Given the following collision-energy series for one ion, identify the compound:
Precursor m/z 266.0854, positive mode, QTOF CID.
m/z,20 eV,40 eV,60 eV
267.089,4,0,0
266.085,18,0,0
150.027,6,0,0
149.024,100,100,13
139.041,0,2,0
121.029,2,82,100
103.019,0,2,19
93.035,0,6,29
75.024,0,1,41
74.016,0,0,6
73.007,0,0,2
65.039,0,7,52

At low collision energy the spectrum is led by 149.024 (C8H5O3+); at high energy, 121.029 (C7H5O2+) takes over.
Which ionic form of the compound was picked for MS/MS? [M+H]+. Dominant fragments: 149.024 C8H5O3+, 121.029 C7H5O2+, 103.019 C7H3O+, 93.035 C6H5O+, 75.024 C6H3+, 65.039 C5H5+. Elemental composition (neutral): C13H15NO3S. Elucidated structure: O=C(O)c1cccc(C(=O)N2CCCSCC2)c1.
